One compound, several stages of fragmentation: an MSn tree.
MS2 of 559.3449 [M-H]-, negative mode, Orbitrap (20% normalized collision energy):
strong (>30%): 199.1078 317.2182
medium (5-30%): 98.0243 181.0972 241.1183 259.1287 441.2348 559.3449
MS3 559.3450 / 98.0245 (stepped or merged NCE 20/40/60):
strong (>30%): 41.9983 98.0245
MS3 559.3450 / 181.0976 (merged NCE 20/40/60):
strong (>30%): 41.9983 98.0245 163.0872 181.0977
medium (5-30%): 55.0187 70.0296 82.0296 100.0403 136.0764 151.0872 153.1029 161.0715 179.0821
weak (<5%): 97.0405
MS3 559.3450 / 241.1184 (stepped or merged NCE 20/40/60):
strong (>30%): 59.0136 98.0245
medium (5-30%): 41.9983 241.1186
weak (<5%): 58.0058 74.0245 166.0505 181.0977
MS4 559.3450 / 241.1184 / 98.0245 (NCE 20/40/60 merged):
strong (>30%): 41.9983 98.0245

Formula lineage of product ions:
C25H47N6O8-, minus C21H43N5O6 gives C4H4NO2-
C25H47N6O8-, minus C16H34N4O6 gives C9H13N2O2-
C25H47N6O8-, minus C14H30N4O4 gives C11H17N2O4-, minus C7H13NO2 gives C4H4NO2-
Formula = C25H48N6O8
Class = Carboxylic acid derivatives
Name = deferoxamine
Smiles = CC(=O)N(O)CCCCCNC(=O)CCC(=O)N(O)CCCCCNC(=O)CCC(=O)N(O)CCCCCN
Main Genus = Streptomyces
